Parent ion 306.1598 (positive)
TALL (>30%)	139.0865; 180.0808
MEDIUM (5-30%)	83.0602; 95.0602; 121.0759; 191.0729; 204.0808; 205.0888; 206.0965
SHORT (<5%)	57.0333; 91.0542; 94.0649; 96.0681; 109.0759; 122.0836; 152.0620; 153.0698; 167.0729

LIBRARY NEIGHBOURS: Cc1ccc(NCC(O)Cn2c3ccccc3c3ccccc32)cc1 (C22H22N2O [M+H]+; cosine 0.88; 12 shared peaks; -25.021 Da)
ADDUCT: [M+H]+
NEUTRAL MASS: 305.1528
CANDIDATE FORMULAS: C19H19N3O (-0.9 ppm), C11H23N5O3S (+1.2 ppm), C12H16FN9 (+4.1 ppm); 10 CHNOPSFCl formulas within 5 ppm
FORMULA: C19H19N3O
FRAGMENTS: 206.0965 C15H12N+; 180.0808 C13H10N+; 139.0865 C7H11N2O+
GROUPS: alcohol, benzene ring, indole, pyrazole
SMILES: Cc1ccn(CC(O)Cn2c3ccccc3c3ccccc32)n1
INSTRUMENT: Orbitrap ID-X
COLLISION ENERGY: 60% (normalized)
